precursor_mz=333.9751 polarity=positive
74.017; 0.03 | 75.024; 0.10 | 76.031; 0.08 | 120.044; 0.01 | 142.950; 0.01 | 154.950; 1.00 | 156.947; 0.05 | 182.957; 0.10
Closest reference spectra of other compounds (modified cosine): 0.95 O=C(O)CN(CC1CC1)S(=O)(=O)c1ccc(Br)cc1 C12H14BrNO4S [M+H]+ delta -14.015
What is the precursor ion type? [M+H]+
Chemical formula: C11H12BrNO4S
Assign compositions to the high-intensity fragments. 154.950 C6H4Br+; 76.031 C6H4+; 75.024 C6H3+
Annotation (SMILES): O=C(O)C1CCN(S(=O)(=O)c2ccccc2Br)C1
Instrument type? Bruker timsTOF Pro 2
Energy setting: 60 eV
CCS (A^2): 154.1
